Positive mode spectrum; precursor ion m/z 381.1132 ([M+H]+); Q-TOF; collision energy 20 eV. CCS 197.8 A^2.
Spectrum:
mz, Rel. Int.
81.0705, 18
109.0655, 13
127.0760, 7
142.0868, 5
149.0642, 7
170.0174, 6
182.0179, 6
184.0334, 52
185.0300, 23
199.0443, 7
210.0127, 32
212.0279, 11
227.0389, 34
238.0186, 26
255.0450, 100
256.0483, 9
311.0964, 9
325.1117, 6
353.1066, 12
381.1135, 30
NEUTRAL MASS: 380.1051
PRECURSOR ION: C17H19ClFN4O3+
FRAGMENTS: 238.0186 C10H6ClFN3O+; 142.0868 C7H12NO2+; 127.0760 C7H11O2+; 81.0705 C6H9+
FORMULA: C17H18ClFN4O3
RDBE: 10
GROUPS: carboxylic acid; amide; benzene ring; aryl fluoride; aryl chloride
SMILES: Cc1c(C(=O)NC2CCC(C(=O)O)CC2)nnn1-c1ccc(F)c(Cl)c1
NAME: 4-[1-(3-chloro-4-fluorophenyl)-5-methyl-1H-1,2,3-triazole-4-amido]cyclohexane-1-carboxylic acid
